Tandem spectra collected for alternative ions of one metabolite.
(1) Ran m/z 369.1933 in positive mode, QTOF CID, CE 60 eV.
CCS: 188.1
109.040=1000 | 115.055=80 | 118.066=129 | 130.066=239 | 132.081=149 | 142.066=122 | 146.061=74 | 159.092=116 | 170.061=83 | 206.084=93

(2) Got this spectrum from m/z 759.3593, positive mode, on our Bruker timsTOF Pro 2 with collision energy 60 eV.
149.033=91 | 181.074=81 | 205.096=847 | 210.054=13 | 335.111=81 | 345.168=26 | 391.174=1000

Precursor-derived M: 368.1860 from 369.1933 as [M+H]+, 368.1850 from 759.3593 as [2M+Na]+.
{"formula": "C20H24N4O3", "fragments": "from the [2M+Na]+ precursor, 391.174 C20H24N4NaO3+, 335.111 C16H16N4NaO3+, 181.074 C10H10N2Na+", "smiles": "Cc1cc(C(=O)NC(Cc2c[nH]c3ccccc23)C(=O)O)nn1C(C)(C)C"}
